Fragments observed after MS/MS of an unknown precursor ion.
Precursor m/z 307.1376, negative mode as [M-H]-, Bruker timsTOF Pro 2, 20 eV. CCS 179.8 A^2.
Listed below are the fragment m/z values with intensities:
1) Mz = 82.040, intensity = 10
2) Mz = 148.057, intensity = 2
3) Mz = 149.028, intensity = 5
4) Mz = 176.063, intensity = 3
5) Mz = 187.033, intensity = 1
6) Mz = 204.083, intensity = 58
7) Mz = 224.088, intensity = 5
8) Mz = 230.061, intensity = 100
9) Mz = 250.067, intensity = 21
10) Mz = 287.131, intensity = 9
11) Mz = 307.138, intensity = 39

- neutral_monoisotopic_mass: 308.1449
- Formula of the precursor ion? C15H17F2N4O-
- What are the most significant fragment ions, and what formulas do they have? 287.131 C15H16FN4O-; 250.067 C11H8F2N4O-; 230.061 C11H7FN4O-; 204.083 C12H11FNO-; 82.040 C3H4N3-
- Determine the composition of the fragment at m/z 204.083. C12H11FNO-
- What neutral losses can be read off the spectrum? FH (hydrogen fluoride) to 287.131
- Assigned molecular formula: C15H18F2N4O
- Unsaturation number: 8
- Functional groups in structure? amide, benzene ring, aryl fluoride
- Structural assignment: Cn1nncc1C(=O)NC(c1ccc(F)cc1F)C(C)(C)C
